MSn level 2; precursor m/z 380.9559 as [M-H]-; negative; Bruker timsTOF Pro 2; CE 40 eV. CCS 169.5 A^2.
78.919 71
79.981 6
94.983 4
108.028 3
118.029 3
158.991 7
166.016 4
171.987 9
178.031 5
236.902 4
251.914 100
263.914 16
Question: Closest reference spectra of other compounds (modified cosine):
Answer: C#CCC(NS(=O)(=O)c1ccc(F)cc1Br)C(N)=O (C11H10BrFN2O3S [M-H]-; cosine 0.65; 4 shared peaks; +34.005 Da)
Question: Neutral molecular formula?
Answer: C11H12BrFN2O5S
Question: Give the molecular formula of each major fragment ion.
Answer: 263.914 C7H4BrFNO2S-, 251.914 C6H4BrFNO2S-, 236.902 C6H3BrFO2S-, 171.987 C6H3FNO2S-, 79.981 H2NO2S-, 78.919 Br-
Question: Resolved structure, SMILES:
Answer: N(CCC(=O)OC)S(=O)(=O)c1cc(C(N)=O)c(F)cc1Br
